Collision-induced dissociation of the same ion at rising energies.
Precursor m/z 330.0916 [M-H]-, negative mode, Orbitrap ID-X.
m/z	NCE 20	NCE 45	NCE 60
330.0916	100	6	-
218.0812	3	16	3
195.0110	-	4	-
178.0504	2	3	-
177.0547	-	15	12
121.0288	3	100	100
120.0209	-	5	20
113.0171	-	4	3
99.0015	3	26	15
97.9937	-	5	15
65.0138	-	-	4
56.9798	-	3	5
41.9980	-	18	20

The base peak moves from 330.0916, C16H16N3O3S-, at the lowest energy to 121.0288, C7H5O2-, at the highest.
fragments: 218.0812 C12H12NO3-; 177.0547 C10H9O3-; 121.0288 C7H5O2-; 99.0015 C3H3N2S-; 41.9980 CNO-
formula: C16H17N3O3S
smiles: COC(=O)c1ccc(C(=O)NC2CCN(c3nccs3)C2)cc1
